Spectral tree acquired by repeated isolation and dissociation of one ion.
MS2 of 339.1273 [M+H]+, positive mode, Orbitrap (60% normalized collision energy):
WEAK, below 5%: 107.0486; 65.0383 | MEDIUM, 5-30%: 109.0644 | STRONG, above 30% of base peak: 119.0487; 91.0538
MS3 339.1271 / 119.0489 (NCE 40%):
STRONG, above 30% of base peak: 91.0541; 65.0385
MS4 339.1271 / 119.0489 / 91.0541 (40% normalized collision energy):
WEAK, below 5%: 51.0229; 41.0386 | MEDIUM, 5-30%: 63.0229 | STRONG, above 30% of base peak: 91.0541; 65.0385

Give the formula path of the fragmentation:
C18H19N4OS+, minus C10H12N4S gives C8H7O+, minus CO gives C7H7+
FORMULA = C18H18N4OS
SMILES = Cc1ccccc1C(=O)NNc1ncnc2sc3c(c12)CCCC3
NAME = 2-methyl-N'-(5,6,7,8-tetrahydro[1]benzothieno[2,3-d]pyrimidin-4-yl)benzohydrazide
